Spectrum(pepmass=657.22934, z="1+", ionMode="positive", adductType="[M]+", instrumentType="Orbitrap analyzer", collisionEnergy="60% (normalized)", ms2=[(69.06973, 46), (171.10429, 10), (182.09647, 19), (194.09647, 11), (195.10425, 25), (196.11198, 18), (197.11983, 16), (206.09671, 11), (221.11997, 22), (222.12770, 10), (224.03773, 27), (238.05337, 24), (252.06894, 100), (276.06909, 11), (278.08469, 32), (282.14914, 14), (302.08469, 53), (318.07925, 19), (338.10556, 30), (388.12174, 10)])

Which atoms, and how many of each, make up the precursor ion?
C33H41N2O8S2+
Give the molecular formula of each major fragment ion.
338.10556 C16H20NO5S+, 302.08469 C16H16NO3S+, 278.08469 C14H16NO3S+, 252.06894 C12H14NO3S+, 238.05337 C11H12NO3S+, 224.03773 C10H10NO3S+, 182.09647 C13H12N+, 69.06973 C5H9+
Which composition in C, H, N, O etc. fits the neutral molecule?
C33H41N2O8S2+
Proposed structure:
CCN1C(=CC=CC=CC2=[N+](CCCCCC(=O)O)c3ccc(S(=O)(=O)O)cc3C2(C)C)C(C)(C)c2cc(S(=O)(=O)O)ccc21
